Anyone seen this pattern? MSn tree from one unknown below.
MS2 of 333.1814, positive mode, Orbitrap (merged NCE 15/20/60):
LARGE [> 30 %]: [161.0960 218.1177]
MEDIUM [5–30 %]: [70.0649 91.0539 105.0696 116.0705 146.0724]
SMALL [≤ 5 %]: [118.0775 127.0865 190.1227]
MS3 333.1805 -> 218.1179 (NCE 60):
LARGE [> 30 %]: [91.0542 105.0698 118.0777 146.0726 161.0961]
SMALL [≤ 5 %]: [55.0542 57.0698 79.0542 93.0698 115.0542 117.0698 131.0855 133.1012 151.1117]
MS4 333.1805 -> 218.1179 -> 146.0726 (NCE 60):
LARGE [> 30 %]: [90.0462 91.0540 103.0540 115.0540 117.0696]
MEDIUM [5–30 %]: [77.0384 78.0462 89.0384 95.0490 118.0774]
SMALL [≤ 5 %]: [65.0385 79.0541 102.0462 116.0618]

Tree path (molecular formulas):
C18H25N2O4+ -(C5H9NO2)-> C13H16NO2+ -(C3H6NO)-> C10H10O+
{"adduct": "[M+H]+", "formula": "C18H24N2O4", "smiles": "CC(C)(C)c1ccc(C(=O)NCC(=O)NC(C(=O)O)C2CC2)cc1", "name": "2-{2-[(4-tert-butylphenyl)formamido]acetamido}-2-cyclopropylacetic acid"}
